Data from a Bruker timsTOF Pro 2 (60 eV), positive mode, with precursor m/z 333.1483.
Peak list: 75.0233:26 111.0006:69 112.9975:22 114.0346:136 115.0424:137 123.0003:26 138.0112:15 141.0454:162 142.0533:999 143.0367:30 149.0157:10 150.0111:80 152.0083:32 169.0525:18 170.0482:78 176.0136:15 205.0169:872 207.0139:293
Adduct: [M+H]+. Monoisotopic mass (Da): 332.1404. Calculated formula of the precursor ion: C17H22ClN4O+. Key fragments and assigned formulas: 205.0169 C10H6ClN2O+; 142.0533 C9H6N2+; 141.0454 C9H5N2+. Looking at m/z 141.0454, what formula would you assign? C9H5N2+. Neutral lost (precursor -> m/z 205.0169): C7H16N2. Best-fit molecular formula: C17H21ClN4O. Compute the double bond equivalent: 9. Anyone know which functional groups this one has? amide; primary amine; benzene ring; piperidine; pyrazole; aryl chloride. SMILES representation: CC(N)C1CCCN(C(=O)c2ccn(-c3cccc(Cl)c3)n2)C1. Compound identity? 1-{1-[1-(3-chlorophenyl)-1H-pyrazole-3-carbonyl]piperidin-3-yl}ethan-1-amine.
